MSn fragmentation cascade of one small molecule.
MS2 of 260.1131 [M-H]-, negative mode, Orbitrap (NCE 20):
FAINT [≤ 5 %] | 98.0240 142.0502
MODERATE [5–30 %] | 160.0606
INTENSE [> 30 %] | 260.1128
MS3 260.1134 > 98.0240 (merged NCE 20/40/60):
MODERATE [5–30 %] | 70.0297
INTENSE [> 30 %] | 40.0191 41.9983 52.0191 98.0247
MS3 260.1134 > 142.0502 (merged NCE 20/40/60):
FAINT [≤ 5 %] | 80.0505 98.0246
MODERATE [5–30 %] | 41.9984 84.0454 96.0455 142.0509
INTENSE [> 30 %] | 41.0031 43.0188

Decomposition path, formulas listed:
C11H18NO6- -(C7H14O4)-> C4H4NO2-
C11H18NO6- -(C5H10O3)-> C6H8NO3-
FORMULA	C11H19NO6
SMILES	CC(C)(C)OC(=O)N1CC(CO)OC(C(=O)O)C1
NAME	(2R,6S)-4-(tert-butoxycarbonyl)-6-(hydroxymethyl)morpholine-2-carboxylic acid
